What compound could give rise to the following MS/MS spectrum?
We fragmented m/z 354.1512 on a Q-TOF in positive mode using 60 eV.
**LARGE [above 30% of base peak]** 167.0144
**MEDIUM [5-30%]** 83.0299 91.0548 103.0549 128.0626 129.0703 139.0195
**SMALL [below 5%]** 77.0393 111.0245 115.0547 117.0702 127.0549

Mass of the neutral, [M+H]+ basis: 354.1512 - 1.0073 = 353.1439 Da
The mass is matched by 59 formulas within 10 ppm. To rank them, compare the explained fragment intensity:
C18H21F2NO4 +0.2 ppm, 100%
C14H20FN7OS +1.5 ppm, 100%
C21H20FNO3 +3.4 ppm, 100%
C16H21ClFN5O +5.8 ppm, 100%
Both C21H20FNO3 and C18H21F2NO4 annotate the same product ions, yet the formula is C21H20FNO3 (+3.4 ppm, RDBE 12).
Peak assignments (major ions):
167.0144 C8H4FO3+, loss of C13H17N
139.0195 C7H4FO2+, loss of C14H17NO
129.0703 C10H9+, loss of C11H12FNO3
128.0626 C10H8+, loss of C11H13FNO3
115.0547 C9H7+, loss of C12H14FNO3
Substructure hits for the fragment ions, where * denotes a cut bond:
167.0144 *C(=O)c1ccc(C(=O)O)cc1F
139.0195 *c1ccc(C(=O)O)cc1F
Annotation: O=C(O)c1ccc(C(=O)N2CC(c3ccccc3)C3CCCC32)c(F)c1, C21H20FNO3
